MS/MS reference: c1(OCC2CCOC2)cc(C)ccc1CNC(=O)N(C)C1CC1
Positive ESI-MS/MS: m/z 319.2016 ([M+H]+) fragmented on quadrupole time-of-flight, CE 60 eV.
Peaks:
91.055:100 105.070:89 135.081:87 129.070:56
172.089:46 157.065:45 79.055:41 128.062:29
77.039:29 146.073:28 115.055:27 107.086:25
131.050:23 133.102:23 83.050:22 171.081:22
145.065:21 159.081:18 103.055:17 131.086:16
CCS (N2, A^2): 173.7
